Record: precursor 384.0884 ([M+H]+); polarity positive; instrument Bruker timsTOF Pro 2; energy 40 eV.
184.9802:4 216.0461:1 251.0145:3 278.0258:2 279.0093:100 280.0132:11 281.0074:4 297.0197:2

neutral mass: 383.0803
formula: C17H19Cl2N3O3
smiles: COCC(O)CNC(=O)c1nn(-c2ccc(Cl)cc2Cl)c2c1CCC2
name: 1-(2,4-dichlorophenyl)-N-[(2S)-2-hydroxy-3-methoxypropyl]-1H,4H,5H,6H-cyclopenta[c]pyrazole-3-carboxamide
